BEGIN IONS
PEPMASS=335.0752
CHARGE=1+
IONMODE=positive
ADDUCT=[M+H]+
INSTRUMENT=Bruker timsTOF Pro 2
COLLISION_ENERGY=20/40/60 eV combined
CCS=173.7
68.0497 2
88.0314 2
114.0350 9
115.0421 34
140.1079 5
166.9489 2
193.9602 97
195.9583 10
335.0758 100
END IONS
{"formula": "C16H19BrN2O", "fragments": "193.9602 C8H5BrN+, 140.1079 C8H14NO+, 115.0421 C8H5N+, 114.0350 C8H4N+", "rdbe": "8", "smiles": "N#Cc1ccc(CN2CCC(C3CCOC3)C2)c(Br)c1"}
